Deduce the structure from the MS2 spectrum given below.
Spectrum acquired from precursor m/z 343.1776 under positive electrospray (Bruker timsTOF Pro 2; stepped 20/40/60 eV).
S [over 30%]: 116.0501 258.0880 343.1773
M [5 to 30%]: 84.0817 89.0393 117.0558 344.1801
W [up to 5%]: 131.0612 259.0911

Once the [M+H]+ adduct is accounted for, M = 343.1776 - 1.0073 = 342.1703 Da.
The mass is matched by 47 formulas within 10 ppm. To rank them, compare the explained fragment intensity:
C16H27N2O4P -1.5 ppm, 87%
C18H22N4O3 +3.3 ppm, 87%
C16H24F2N4S +3.9 ppm, 87%
C12H23N8O2P +6.3 ppm, 87%
C11H19FN10O2 +7.8 ppm, 87%
Result: C18H22N4O3 (+3.3 ppm, RDBE 10). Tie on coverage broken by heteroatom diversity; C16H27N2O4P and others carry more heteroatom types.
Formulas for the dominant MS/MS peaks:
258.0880 C13H12N3O3+, loss of piperidine (C5H11N)
131.0612 C8H7N2+, loss of C10H16N2O3
116.0501 C8H6N+, loss of C10H17N3O3
89.0393 C7H5+, loss of C11H18N4O3
84.0817 C5H10N+, loss of C13H13N3O3; tetrahydropyridinium (piperidine type)
Interpreted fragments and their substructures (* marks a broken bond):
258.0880 *Cc1cccc(-c2noc(CN3CCOC3=O)n2)c1
89.0393 *Cc1cccc(*)c1
84.0817 *N1CCCCC1
This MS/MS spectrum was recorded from O=C1OCCN1Cc1nc(-c2cccc(CN3CCCCC3)c2)no1, which has the formula C18H22N4O3.
